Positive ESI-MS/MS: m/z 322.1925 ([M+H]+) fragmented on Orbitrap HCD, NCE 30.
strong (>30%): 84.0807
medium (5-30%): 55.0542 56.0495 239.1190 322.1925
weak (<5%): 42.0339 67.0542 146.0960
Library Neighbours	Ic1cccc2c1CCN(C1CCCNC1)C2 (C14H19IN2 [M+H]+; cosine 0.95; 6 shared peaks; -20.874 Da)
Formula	C17H24FN3O2
Fragments	239.1190 C12H16FN2O2+, 84.0807 C5H10N+, 56.0495 C3H6N+, 55.0542 C4H7+
Smiles	O=C(COC1CCNCC1)N1CCN(c2ccc(F)cc2)CC1
